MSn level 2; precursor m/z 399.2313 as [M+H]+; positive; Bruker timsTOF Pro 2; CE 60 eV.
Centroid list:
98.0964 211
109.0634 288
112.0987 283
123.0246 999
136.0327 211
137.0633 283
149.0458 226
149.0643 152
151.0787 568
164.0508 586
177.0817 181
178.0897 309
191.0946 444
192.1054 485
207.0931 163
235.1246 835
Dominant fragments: 235.1246 C13H16FN2O+, 164.0508 C9H7FNO+, 123.0246 C7H4FO+
Formula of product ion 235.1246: C13H16FN2O+
Which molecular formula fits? C21H27FN6O
Substructure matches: amide, tertiary amine, aniline nitrogen, benzene ring, piperazine, pyrrolidine, pyrimidine
Structural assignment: CCN1CCN(c2ccc(C(=O)Nc3cncnc3N3CCCC3)cc2F)CC1
